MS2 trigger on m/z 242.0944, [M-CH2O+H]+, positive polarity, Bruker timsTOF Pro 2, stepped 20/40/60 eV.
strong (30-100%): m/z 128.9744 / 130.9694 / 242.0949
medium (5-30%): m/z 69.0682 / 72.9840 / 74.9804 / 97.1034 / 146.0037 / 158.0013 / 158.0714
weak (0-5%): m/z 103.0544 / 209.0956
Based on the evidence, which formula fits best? C13H18ClNO3
Structure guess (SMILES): O=C(NCC1CCOC1C(C)C)c1ccc(Cl)o1
